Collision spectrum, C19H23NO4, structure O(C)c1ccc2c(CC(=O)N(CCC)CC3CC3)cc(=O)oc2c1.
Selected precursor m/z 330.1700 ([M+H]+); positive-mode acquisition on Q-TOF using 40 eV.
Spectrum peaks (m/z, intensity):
mz,intensity
72.0813,36
98.0604,25
114.1284,73
145.0659,55
161.0606,87
189.0557,66
191.0707,100
217.0499,68
CCS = 183.4
